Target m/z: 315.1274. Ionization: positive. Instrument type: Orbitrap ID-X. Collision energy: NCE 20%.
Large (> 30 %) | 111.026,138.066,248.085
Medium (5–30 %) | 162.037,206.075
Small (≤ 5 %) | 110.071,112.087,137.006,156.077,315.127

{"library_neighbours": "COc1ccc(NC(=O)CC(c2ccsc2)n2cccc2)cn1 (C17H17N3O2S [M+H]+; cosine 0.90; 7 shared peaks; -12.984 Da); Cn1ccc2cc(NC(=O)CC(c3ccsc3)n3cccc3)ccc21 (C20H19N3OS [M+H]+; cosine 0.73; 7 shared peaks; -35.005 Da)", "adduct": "[M+H]+", "neutral_mass": "314.1201", "formula": "C16H18N4OS", "precursor_ion": "C16H19N4OS+", "rdbe": "10", "name": "EiM08-39301", "smiles": "c1ccn(C(CC(=O)Nc2c(C)n[nH]c2C)c2ccsc2)c1"}
